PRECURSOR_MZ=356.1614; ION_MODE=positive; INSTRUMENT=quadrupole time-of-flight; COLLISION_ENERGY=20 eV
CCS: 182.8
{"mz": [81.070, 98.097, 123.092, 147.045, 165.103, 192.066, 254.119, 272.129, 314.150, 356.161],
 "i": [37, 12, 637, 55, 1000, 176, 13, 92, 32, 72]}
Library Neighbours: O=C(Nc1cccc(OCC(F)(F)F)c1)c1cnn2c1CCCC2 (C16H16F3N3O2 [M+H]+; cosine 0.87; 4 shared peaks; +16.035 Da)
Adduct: [M+H]+
Neutral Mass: 355.1532
Candidate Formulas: C19H21N3O4 (+2.6 ppm), C16H25ClF3NO2 (+4.3 ppm), C11H23ClF5N5 (-5.9 ppm), C14H27F2N3OS2 (-6.3 ppm), C8H22F4N7O2P (+9.2 ppm); 57 CHNOPSFCl formulas within 10 ppm
Formula: C19H21N3O4
Smiles: Cc1nc(C2(NC(=O)C3Cc4ccccc4C(=O)O3)CCCCC2)no1
